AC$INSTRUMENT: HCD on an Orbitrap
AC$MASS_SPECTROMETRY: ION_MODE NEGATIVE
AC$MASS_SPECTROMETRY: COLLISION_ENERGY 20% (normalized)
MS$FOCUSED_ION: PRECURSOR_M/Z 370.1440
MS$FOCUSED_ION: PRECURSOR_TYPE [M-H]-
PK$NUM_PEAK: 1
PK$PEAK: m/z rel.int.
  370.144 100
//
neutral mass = 371.1515
formula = C16H25N3O5S
